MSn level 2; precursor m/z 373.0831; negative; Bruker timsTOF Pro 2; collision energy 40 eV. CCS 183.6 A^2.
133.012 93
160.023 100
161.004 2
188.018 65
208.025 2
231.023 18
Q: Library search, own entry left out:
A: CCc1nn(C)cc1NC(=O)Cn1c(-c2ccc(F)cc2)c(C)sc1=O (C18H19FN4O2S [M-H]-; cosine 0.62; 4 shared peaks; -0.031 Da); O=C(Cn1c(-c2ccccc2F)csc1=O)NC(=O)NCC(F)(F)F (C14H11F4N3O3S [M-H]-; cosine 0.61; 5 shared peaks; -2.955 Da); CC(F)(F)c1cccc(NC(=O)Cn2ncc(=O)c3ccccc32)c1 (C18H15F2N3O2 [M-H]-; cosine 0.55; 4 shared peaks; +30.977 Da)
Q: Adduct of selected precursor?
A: [M-H]-
Q: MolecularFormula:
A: C19H16F2N2O2S
Q: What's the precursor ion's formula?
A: C19H15F2N2O2S-
Q: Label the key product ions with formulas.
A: 231.023 C11H7N2O2S-; 188.018 C10H6NOS-; 160.023 C9H6NS-
Q: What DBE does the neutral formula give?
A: 12
Q: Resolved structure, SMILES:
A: O=C(Cn1c(-c2ccccc2F)csc1=O)NCCc1ccc(F)cc1
